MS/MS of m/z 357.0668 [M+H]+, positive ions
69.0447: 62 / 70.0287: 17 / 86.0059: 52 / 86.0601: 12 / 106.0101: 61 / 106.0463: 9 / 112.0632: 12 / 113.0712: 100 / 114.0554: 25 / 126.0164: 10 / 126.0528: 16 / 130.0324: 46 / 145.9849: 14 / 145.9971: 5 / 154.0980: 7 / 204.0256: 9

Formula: C11H15F3N4O2S2
Smiles: CC(Sc1nnc(N2CCOCC2)s1)C(=O)NCC(F)(F)F
Name: 2-{[5-(morpholin-4-yl)-1,3,4-thiadiazol-2-yl]sulfanyl}-N-(2,2,2-trifluoroethyl)propanamide
Instrument: Bruker timsTOF Pro 2
Collision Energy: 60 eV
Ccs: 177.1
